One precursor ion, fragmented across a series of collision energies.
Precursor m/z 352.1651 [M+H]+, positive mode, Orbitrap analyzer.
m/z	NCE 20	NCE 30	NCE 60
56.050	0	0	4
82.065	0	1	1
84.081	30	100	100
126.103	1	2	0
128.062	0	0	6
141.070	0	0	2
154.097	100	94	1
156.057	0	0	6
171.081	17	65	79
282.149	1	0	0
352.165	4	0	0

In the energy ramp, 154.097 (C7H12N3O+) starts as the base peak and 84.081 (C5H10N+) ends as it.
FORMULA: C20H21N3O3
SMILES: COc1ccc2cccc(CC(=O)N3CCCCC3c3ncon3)c2c1
